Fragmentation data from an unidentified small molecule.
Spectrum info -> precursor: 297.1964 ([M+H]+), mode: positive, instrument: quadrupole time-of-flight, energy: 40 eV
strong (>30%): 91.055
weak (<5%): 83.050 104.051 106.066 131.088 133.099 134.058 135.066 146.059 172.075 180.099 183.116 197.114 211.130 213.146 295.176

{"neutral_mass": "296.1889", "precursor_ion": "C19H25N2O+", "fragments": "106.066 C7H8N+, 91.055 C7H7+", "diagnostic_ions": "91.055 = benzyl/tropylium", "formula": "C19H24N2O", "rdbe": "9", "groups": "amide, tertiary amine, benzene ring", "smiles": "CC(C)C(c1ccccc1)N(C)CC(=O)Nc1ccccc1", "name": "2-[methyl(2-methyl-1-phenylpropyl)amino]-N-phenylacetamide"}
